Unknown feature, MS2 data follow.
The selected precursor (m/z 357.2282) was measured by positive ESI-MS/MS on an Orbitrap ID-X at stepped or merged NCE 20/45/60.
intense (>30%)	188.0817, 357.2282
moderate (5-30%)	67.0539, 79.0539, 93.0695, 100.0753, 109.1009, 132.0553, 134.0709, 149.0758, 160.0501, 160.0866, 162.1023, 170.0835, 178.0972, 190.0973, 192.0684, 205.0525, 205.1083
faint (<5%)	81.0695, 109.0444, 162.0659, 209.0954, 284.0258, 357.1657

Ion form [M+H]+; neutral M computed as 357.2282 - 1.0073 = 356.2209.
Formula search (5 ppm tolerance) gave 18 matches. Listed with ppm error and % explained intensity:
C20H28N4O2 -0.8 ppm, 88%
C11H30FN8O2P -1.2 ppm, 61%
C15H29ClN8 +1.6 ppm, 62%
With C20H28N4O2, the peak at m/z 100.0753 becomes C5H10NO+; with C15H29ClN8 it stays unassigned.
Fragment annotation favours C20H28N4O2, with a -0.8 ppm error and RDBE of 9.
Key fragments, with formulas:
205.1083 C10H13N4O+, loss of C10H16O
190.0973 C10H12N3O+, loss of C10H17NO
188.0817 C10H10N3O+, loss of C10H19NO
162.1023 C9H12N3+, loss of C11H17NO2
160.0866 C9H10N3+, loss of C11H19NO2
160.0501 C8H6N3O+, loss of C12H23NO
134.0709 C7H8N3+, loss of C13H21NO2
132.0553 C7H6N3+, loss of C13H23NO2
67.0539 C5H7+, loss of C15H22N4O2
For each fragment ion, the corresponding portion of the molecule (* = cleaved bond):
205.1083 *NC(=O)c1cc2cnn(CC)c2nc1C
190.0973 *C(=O)c1cc2cnn(CC)c2nc1C
188.0817 *C(=O)c1cc2cnn(CC)c2nc1C
162.1023 *c1cc2cnn(CC)c2nc1C
This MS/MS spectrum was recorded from CCn1ncc2cc(C(=O)NC3CCC4(CCOCC4)CC3)c(C)nc21, which has the formula C20H28N4O2.
